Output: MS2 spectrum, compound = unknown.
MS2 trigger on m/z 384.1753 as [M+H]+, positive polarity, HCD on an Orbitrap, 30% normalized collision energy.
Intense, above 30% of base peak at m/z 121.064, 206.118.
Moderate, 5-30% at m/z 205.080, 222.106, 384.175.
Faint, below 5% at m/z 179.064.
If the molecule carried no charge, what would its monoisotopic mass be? 383.1667. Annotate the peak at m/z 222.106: C11H16N3S+. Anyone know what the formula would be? C21H25N3O2S. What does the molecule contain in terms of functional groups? amide, methoxy, benzene ring, thiophene, pyrazole. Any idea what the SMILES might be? COc1ccc(CCC(=O)NCCn2nc(C)c(-c3cccs3)c2C)cc1.
